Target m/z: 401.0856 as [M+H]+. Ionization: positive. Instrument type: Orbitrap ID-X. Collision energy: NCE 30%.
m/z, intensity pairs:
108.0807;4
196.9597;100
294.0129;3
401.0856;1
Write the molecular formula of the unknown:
C20H21BrN2O2
Q: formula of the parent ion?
C20H22BrN2O2+
Report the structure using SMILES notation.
Cc1ccc(Br)c(C(=O)N2CCC(C(=O)N(C)c3ccccc3)C2)c1
